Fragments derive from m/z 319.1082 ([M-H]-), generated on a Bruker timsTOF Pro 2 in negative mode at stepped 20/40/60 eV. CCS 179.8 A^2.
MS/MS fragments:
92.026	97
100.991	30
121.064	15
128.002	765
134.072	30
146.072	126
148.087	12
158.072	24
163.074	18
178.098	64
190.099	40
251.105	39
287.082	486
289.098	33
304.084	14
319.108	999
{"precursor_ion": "C14H16ClN6O-", "formula": "C14H17ClN6O", "smiles": "n1cc(Cl)cnc1N1CC(OC)CC1c1nc(C2CC2)n[nH]1"}
